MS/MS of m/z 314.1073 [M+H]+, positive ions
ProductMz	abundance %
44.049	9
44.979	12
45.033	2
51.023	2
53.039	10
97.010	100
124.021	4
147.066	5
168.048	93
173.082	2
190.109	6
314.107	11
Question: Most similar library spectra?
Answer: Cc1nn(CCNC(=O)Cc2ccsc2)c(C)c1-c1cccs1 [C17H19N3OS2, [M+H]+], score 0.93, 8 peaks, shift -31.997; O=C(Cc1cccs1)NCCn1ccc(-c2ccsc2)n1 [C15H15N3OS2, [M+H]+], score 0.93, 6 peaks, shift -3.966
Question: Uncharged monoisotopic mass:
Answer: 313.0997
Question: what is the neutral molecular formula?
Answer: C15H15N5OS
Question: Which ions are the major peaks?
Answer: 168.048 C8H10NOS+; 97.010 C5H5S+; 44.049 C2H6N+
Question: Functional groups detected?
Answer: amide, thiophene, pyrazole
Question: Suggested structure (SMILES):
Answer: O=C(Cc1ccsc1)NCCn1ccc(-c2cnccn2)n1
Question: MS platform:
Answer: Orbitrap ID-X, MSn scans merged into one pseudo-MS2
Question: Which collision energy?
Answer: NCE 20/30/40/60 merged
